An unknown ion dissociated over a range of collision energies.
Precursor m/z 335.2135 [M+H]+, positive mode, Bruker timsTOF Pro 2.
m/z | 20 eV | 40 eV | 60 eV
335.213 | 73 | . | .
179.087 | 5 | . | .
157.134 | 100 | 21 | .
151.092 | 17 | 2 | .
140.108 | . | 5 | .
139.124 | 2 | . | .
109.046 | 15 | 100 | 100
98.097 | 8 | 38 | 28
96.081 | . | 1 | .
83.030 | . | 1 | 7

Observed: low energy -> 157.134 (C8H17N2O+) base peak; high energy -> 109.046 (C7H6F+) base peak.
Q: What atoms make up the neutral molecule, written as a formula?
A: C19H27FN2O2
Q: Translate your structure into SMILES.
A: C1(CNC(C)=O)CCN(C(=O)C(C)CCc2ccccc2F)CC1
